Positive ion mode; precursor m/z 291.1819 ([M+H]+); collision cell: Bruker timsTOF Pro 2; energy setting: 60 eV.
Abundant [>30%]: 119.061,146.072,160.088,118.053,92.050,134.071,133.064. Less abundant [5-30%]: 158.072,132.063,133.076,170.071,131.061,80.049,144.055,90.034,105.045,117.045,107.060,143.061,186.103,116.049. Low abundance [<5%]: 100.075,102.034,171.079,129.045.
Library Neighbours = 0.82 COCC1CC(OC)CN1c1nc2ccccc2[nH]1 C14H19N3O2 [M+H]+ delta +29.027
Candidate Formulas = C15H22N4O2 (+1.2 ppm), C15H30OS2 (+2.8 ppm), C14H27ClN2O2 (-5.1 ppm); 11 CHNOPSFCl formulas within 10 ppm
Formula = C15H22N4O2
Precursor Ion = C15H23N4O2+
Fragments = 160.088 C9H10N3+, 146.072 C8H8N3+, 134.071 C7H8N3+, 119.061 C7H7N2+, 118.053 C7H6N2+
Rdbe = 7
Smiles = C(OC)C(O)CN1CCN(c2nc3ccccc3[nH]2)CC1
